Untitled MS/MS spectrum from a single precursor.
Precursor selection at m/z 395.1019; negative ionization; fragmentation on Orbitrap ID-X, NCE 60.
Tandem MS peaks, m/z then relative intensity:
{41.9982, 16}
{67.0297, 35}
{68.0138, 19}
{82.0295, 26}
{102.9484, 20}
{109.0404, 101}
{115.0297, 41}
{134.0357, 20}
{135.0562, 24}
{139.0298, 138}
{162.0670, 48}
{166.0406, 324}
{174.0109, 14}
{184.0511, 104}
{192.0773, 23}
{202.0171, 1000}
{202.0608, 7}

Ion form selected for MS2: [M-H]-
Anyone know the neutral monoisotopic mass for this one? 396.1102
Parent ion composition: C19H16ClN6O2-
Assigned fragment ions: 202.0171 C10H5ClN3-; 166.0406 C10H4N3-; 139.0298 C9H3N2-
Ion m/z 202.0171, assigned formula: C10H5ClN3-
Which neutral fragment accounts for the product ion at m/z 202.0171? C9H11N3O2
Formula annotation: C19H17ClN6O2
How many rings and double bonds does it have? 14
Which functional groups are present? amide; ketone; nitrile; benzene ring; pyrazole; aryl chloride
Annotation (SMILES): CC(=O)c1cc(C(=O)NC(C)Cn2ccc(-c3ccc(C#N)c(Cl)c3)n2)[nH]n1
